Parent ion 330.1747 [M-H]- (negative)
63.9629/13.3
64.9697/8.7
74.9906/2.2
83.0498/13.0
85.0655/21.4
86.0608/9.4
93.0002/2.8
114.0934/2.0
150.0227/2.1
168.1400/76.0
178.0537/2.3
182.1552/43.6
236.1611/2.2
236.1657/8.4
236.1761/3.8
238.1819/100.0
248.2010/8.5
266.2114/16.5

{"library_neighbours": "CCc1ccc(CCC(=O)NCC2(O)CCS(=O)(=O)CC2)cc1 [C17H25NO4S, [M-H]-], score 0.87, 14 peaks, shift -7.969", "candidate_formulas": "C16H29NO4S (+0.7 ppm), C17H22FN5O (+3.4 ppm), C12H28F2N3O3P (-5.0 ppm), C16H26FNO5 (+7.5 ppm); 22 CHNOPSFCl formulas within 10 ppm", "formula": "C16H29NO4S", "rdbe": "3", "smiles": "C1(O)(CNC(=O)CCCC2CCCCC2)CCS(=O)(=O)CC1", "name": "4-cyclohexyl-N-[(4-hydroxy-1,1-dioxo-1lambda6-thian-4-yl)methyl]butanamide", "instrument": "Bruker timsTOF Pro 2", "collision_energy": "40 eV", "ccs": "184.4"}
